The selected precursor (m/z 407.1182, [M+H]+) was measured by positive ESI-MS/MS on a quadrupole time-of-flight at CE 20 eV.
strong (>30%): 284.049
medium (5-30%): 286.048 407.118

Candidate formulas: C21H18N4O3S (+2.4 ppm), C12H25Cl2FN6O2S (-2.8 ppm), C14H26F3N2O2PS2 (-4.0 ppm), C18H16F2N4O5 (+5.0 ppm); 204 CHNOPSFCl formulas within 10 ppm
Assigned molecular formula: C21H18N4O3S
Functional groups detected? amide; methoxy; aniline nitrogen; benzene ring; thiazole; pyrimidine
Identify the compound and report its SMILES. COc1ccc(NC(=O)c2ccc(NCc3cc(=O)n4ccsc4n3)cc2)cc1
